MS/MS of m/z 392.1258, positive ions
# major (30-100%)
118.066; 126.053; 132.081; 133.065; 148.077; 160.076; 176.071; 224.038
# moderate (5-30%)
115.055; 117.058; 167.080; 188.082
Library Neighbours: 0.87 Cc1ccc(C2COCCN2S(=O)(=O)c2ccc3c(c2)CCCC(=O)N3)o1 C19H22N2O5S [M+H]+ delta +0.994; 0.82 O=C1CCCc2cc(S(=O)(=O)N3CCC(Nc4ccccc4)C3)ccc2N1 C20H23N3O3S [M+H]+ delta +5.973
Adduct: [M+H]+
Candidate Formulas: C12H22N7O4PS (-1.6 ppm), C16H20F3N3O3S (+2.0 ppm), C17H21F3NO4P (+6.4 ppm); 139 CHNOPSFCl formulas within 10 ppm
Formula: C16H20F3N3O3S
Fragments: 224.038 C10H10NO3S+; 167.080 C6H10F3N2+; 160.076 C10H10NO+; 126.053 C4H7F3N+; 118.066 C8H8N+; 117.058 C8H7N+
Groups: lactam, tertiary amine, sulfonamide, benzene ring, piperazine, trifluoromethyl
Name: 7-{[4-(2,2,2-trifluoroethyl)piperazin-1-yl]sulfonyl}-2,3,4,5-tetrahydro-1H-1-benzazepin-2-one
Smiles: C1CN(S(=O)(=O)c2ccc3c(c2)CCCC(=O)N3)CCN1CC(F)(F)F
Instrument: Bruker timsTOF Pro 2
Collision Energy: 40 eV
Ccs: 190.1
